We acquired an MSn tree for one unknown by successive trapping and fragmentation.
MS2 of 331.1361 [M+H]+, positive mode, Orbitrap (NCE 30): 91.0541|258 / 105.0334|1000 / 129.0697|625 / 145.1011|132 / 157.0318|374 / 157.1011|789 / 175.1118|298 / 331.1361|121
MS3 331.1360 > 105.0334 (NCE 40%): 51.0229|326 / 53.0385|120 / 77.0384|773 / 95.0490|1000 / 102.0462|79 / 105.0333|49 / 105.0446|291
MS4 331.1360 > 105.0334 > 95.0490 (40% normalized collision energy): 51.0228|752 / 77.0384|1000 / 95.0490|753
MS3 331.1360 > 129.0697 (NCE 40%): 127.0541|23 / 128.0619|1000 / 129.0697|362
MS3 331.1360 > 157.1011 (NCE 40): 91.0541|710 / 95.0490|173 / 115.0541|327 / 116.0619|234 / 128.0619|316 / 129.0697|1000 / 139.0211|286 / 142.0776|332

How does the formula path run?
C19H23O3S+ -(C12H18O2S)-> C7H5O+
C19H23O3S+ -(C9H14O3S)-> C10H9+
C19H23O3S+ -(C7H10O3S)-> C12H13+
Formula: C19H22O3S
Smiles: Cc1ccc(S(=O)(=O)CCCCCC(=O)c2ccccc2)cc1
Name: 6-[(4-methylphenyl)sulfonyl]-1-phenyl-1-hexanone
